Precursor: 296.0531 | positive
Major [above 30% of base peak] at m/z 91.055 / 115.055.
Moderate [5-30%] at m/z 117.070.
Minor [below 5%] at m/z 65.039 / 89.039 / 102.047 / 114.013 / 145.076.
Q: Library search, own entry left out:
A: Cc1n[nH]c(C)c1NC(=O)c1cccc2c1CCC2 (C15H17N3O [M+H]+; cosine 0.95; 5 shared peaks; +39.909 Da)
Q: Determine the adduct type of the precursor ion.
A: [M+H]+
Q: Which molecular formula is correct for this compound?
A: C12H13N3O2S2
Q: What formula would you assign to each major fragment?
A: 117.070 C9H9+, 115.055 C9H7+, 91.055 C7H7+
Q: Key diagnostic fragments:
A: 91.055 = benzyl/tropylium
Q: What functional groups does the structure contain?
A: sulfonamide; benzene ring
Q: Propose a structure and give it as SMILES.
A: CN(c1nncs1)S(=O)(=O)c1ccc2c(c1)CCC2
Q: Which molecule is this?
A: N-methyl-N-(1,3,4-thiadiazol-2-yl)-2,3-dihydro-1H-indene-5-sulfonamide
Q: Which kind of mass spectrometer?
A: Bruker timsTOF Pro 2
Q: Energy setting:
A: 60 eV
Q: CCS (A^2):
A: 163.0
